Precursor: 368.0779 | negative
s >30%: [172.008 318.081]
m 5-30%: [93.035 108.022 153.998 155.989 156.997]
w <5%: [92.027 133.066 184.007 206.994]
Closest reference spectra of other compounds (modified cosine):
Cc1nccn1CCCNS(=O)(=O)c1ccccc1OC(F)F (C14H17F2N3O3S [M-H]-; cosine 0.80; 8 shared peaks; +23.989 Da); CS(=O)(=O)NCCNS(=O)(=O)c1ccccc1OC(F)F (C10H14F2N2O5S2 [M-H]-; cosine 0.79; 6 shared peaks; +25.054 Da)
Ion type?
[M-H]-
Formula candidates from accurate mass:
C17H17F2NO4S (+1.5 ppm), C13H16F4N3O3P (-3.7 ppm), C14H15F4NO6 (+4.4 ppm), C9H13F6N5O4 (-5.4 ppm), C16H19NO7S (-8.3 ppm); 126 CHNOPSFCl formulas within 10 ppm
Top-ranked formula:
C17H17F2NO4S
Sum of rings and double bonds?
9
Suggested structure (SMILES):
O=S(=O)(NCC1CCOc2ccccc21)c1ccccc1OC(F)F
Which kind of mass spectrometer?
Bruker timsTOF Pro 2
Energy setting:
40 eV
Collision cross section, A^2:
179.0
